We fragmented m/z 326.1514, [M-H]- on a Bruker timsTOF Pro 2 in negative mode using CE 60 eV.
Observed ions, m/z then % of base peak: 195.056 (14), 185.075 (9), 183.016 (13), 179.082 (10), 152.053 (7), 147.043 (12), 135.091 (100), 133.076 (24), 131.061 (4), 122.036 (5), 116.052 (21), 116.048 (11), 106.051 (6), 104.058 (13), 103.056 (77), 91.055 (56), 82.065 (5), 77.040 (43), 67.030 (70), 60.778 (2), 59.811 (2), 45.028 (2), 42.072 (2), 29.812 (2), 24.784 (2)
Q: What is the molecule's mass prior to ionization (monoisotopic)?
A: 327.1583
Q: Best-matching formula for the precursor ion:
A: C18H20N3O3-
Q: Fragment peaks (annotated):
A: 103.056 C8H7-; 91.055 C7H7-; 67.030 C3H3N2-
Q: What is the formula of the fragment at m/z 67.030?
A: C3H3N2-
Q: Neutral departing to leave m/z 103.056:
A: C10H13N3O3
Q: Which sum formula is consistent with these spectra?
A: C18H21N3O3
Q: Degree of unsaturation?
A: 10
Q: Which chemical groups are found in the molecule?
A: carboxylic acid; amide; benzene ring; pyrazole
Q: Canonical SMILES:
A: O=C(NC(Cc1ccccc1)C(=O)O)c1ccn(C2CCCC2)n1
